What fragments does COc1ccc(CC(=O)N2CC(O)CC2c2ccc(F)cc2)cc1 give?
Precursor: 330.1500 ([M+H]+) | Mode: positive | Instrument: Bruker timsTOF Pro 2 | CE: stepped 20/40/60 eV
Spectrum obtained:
M/Z Intensity
77.040 4
78.047 3
86.061 5
91.055 5
121.066 100
127.055 8
146.054 8
147.061 20
164.088 35
208.097 4
312.140 4
330.151 70
CCS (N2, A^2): 179.5
